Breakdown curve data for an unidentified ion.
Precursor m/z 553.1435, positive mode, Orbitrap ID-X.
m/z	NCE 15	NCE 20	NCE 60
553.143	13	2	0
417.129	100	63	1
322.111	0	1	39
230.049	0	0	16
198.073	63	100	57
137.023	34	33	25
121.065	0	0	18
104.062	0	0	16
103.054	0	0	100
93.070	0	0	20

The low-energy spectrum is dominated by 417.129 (C21H20ClF2N4O+), the high-energy spectrum by 103.054 (C8H7+).
{"adduct": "[M+H]+", "formula": "C28H23ClF2N4O4", "smiles": "c1nc(Cl)nc(-c2ccc(N(Cc3ccc(CNC(=O)C(F)F)cc3)C(=O)c3ccc(O)cc3O)cc2)c1C"}
